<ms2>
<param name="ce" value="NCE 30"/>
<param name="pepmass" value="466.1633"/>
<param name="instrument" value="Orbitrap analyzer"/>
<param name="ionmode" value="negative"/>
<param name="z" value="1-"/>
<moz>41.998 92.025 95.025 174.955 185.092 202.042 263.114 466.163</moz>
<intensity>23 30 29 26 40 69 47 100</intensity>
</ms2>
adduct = [M-H]-
formula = C24H26ClN5O3
smiles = O=C(CCCCCCNC(=O)c1cnc(N(c2ccccc2)c2ccccc2Cl)nc1)NO
name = Citarinostat
